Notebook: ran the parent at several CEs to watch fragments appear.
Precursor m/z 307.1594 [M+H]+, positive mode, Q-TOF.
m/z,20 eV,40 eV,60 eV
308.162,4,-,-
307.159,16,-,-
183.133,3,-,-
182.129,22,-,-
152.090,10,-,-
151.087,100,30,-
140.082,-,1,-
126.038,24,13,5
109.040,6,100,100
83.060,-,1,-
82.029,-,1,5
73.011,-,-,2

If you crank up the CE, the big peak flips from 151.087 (C8H11N2O+) to 109.040 (C5H5N2O+).
Fragments: 182.129 C9H16N3O+, 151.087 C8H11N2O+, 126.038 C6H8NS+, 109.040 C5H5N2O+
Formula: C15H22N4OS
Smiles: Cc1cnc(CCN(C)C(=O)c2cn(C(C)C)nc2C)s1
